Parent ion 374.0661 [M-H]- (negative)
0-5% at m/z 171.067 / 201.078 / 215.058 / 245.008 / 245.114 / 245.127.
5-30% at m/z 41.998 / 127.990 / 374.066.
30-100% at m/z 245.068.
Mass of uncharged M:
375.0734
Anyone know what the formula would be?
C16H14ClN5O4
Annotated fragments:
245.068 C11H9N4O3-, 127.990 C5H3ClNO-, 41.998 CNO-
Top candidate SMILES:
Cn1c(=O)[nH]c(=O)c2cc(C(=O)NCCOc3ncccc3Cl)cnc21
Instrument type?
Orbitrap ID-X
Energy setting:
stepped or merged NCE 20/30/60
